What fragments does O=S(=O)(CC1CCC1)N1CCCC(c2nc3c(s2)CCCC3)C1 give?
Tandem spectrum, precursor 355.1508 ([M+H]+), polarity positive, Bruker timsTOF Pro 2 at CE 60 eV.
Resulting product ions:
tall (over 30%): 166.0689 194.1000 152.0531. medium (5 to 30%): 153.0607 140.0532 192.0844 221.1115 154.0686 190.0682 193.0825 79.0552 180.0844 138.0371 178.0693 179.0755. short (up to 5%): 113.0421 111.0268 112.0221 77.0395 162.0383.
Ion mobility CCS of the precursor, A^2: 182.0
